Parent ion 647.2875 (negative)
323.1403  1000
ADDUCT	[2M-H]-
FORMULA	C19H20N2O3
FRAGMENTS	323.1403 C19H19N2O3-
INSTRUMENT	Bruker timsTOF Pro 2
COLLISION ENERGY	20 eV
CCS	254.2
